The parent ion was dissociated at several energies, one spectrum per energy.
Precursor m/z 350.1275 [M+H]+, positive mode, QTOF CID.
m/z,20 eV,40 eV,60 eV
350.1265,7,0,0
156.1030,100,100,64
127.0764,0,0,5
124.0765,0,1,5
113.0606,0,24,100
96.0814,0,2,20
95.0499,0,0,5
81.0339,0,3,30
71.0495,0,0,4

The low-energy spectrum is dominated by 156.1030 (C8H14NO2+), the high-energy spectrum by 113.0606 (C6H9O2+).
Q: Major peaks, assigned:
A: 156.1030 C8H14NO2+, 113.0606 C6H9O2+, 96.0814 C6H10N+, 81.0339 C5H5O+
Q: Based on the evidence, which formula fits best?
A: C17H20ClN3O3
Q: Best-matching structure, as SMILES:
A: COC(=O)C1CCN(CCc2nc(-c3cccc(Cl)c3)no2)CC1
